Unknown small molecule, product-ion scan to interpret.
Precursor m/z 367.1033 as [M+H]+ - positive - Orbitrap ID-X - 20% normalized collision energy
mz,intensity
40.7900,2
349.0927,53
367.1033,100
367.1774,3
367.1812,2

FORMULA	C18H14N4O5
SMILES	O=C(O)c1ccc(Nc2nccc(Nc3ccc(O)c(C(=O)O)c3)n2)cc1
